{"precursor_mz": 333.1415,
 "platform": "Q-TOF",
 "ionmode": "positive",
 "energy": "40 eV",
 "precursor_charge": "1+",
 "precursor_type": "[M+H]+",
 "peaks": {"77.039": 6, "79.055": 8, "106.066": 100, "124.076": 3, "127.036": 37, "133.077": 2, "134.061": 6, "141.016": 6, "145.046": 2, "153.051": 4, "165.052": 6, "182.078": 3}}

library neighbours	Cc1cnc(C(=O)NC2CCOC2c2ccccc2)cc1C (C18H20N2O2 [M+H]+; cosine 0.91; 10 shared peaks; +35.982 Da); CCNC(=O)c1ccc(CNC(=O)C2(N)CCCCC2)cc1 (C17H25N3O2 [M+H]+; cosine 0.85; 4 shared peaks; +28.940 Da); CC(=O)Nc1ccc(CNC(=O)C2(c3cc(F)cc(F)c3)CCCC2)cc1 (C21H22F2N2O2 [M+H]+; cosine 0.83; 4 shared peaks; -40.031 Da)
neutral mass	332.1336
formula	C18H18F2N2O2
precursor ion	C18H19F2N2O2+
fragments	182.078 C10H10F2N+; 165.052 C10H7F2+; 153.051 C9H7F2+; 141.016 C7H3F2O+; 127.036 C7H5F2+
smiles	c1(C)cnc(C(=O)NC2CCOC2c2ccc(F)c(F)c2)c(C)c1
